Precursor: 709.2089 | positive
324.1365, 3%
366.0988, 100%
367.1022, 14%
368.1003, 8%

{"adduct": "[2M+Na]+", "neutral_mass": "343.1090", "formula": "C15H21NO6S", "fragments": "366.0988 C15H21NNaO6S+", "rdbe": "6", "instrument": "Bruker timsTOF Pro 2", "collision_energy": "20 eV", "ccs": "242.9"}
